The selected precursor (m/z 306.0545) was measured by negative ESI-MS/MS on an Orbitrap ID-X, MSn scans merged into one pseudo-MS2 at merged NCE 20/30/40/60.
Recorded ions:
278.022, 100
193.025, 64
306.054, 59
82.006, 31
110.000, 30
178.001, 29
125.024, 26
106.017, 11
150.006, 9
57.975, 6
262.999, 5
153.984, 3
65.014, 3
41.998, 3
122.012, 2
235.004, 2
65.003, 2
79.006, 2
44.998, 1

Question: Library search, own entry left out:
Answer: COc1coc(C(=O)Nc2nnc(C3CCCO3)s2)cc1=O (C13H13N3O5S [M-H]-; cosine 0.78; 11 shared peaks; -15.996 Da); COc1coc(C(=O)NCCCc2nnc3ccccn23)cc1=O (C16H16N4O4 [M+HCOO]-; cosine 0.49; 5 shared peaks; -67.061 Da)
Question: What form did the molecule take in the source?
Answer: [M-H]-
Question: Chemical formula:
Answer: C13H13N3O4S
Question: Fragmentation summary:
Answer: 278.022 C11H8N3O4S-, 262.999 C10H5N3O4S-, 125.024 C6H5O3-
Question: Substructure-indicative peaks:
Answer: 41.998 = cyanate
Question: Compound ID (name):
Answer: N-(5-cyclobutyl-1,3,4-thiadiazol-2-yl)-5-methoxy-4-oxo-4H-pyran-2-carboxamide
Question: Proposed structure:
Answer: COc1coc(C(=O)Nc2nnc(C3CCC3)s2)cc1=O
